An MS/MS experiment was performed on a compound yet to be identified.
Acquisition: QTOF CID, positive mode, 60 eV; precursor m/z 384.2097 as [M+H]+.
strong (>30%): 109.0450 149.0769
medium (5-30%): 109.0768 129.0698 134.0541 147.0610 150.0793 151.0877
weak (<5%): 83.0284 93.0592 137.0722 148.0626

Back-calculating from [M+H]+, 384.2097 - 1.0073 yields a neutral mass of 383.2024 Da.
52 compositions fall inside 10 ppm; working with C22H26FN3O2 (+4.0 ppm; RDBE 11).
Formulas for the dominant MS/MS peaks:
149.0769 C10H10F+, loss of C12H17N3O2
147.0610 C10H8F+, loss of C12H19N3O2
134.0541 C9H7F+, loss of C13H20N3O2
129.0698 C10H9+, loss of C12H18FN3O2
109.0450 C7H6F+, loss of C15H21N3O2; fluorobenzyl
Taken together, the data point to O=C(CN(CC)C1CCCc2ccc(F)cc21)Nc1ccc(NC(C)=O)cc1 (C22H26FN3O2).
